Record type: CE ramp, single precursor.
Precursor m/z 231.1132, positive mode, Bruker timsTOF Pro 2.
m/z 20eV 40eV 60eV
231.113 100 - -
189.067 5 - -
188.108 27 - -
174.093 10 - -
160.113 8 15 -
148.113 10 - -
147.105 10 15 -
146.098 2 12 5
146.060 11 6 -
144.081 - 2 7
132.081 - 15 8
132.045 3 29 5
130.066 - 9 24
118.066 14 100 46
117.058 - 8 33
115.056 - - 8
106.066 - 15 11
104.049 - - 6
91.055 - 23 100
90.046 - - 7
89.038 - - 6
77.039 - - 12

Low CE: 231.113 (C13H15N2O2+) most intense. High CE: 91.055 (C7H7+) most intense.
Adduct:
[M+H-CH3OH]+
Deduce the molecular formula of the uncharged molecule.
C14H18N2O3
Annotation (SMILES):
COC(=O)NCC(=O)N1CCCCc2ccccc21
